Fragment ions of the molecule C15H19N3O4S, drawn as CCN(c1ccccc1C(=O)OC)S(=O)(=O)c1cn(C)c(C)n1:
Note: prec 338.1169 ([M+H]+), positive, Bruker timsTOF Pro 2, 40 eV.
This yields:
132.045 999 C8H6NO+
164.071 556 C9H10NO2+
146.061 178 C9H8NO+
213.091 150
159.023 130
179.095 89 C10H13NO2+
119.074 53 C8H9N+
242.129 45
CCS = 172.6
